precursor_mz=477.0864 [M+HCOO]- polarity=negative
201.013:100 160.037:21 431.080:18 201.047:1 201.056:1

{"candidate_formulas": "C11H24ClF3N4O4S2 (+0.5 ppm), C17H16F4N4O3S (+0.6 ppm), C14H15ClF2N8O4 (+2.1 ppm), C13H24N2O10S2 (+2.2 ppm), C22H13FN4O5 (+2.8 ppm); 151 CHNOPSFCl formulas within 5 ppm", "formula": "C17H16F4N4O3S", "neutral_losses": "CH2O2 (formic acid from the adduct) to 431.080", "smiles": "CN1c2ccc(F)cc2N(CCNC(=O)Nc2ccccc2C(F)(F)F)S1(=O)=O", "instrument": "Orbitrap ID-X", "collision_energy": "NCE 15"}
